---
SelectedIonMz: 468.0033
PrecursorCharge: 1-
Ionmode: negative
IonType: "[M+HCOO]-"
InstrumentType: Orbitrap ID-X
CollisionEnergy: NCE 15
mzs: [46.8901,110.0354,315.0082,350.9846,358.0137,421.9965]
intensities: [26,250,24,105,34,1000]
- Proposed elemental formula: C17H12Cl3N5O2
- Title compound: Carboxyamidotriazole
- Deduced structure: NC(=O)c1nnn(Cc2cc(Cl)c(C(=O)c3ccc(Cl)cc3)c(Cl)c2)c1N
